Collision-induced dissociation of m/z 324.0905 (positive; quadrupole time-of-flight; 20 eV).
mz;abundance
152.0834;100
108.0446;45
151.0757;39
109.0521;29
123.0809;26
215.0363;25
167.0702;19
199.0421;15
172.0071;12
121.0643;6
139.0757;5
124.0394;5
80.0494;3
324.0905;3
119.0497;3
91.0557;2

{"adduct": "[M+H]+", "formula": "C15H17NO5S", "groups": "phenol, methoxy, aniline nitrogen, sulfonamide, benzene ring", "smiles": "COc1cc(S(=O)(=O)Nc2ccccc2O)c(OC)cc1C", "name": "N-(2-hydroxyphenyl)-2,5-dimethoxy-4-methylbenzene-1-sulfonamide"}
